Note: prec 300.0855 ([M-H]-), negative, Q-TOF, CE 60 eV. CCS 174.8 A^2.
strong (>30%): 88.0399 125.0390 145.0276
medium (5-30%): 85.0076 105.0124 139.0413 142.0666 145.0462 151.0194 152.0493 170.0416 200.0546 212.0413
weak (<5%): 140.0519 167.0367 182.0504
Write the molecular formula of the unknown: C14H14F3NO3. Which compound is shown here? (2S)-2-({2-[2-(trifluoromethyl)phenyl]cyclopropyl}formamido)propanoic acid. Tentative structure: CC(NC(=O)C1CC1c1ccccc1C(F)(F)F)C(=O)O.
